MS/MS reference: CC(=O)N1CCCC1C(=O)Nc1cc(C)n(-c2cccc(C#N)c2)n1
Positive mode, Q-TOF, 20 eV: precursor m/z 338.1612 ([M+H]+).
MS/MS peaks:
70.066 <79>[C4H8N+] 112.077 <1000>[C6H10NO+] 140.071 <482>[C7H10NO2+] 199.099 <20>[C11H11N4+] 296.151 <37>[C16H18N5O+] 320.151 <79>[C18H18N5O+] 338.162 <119>[C18H20N5O2+]
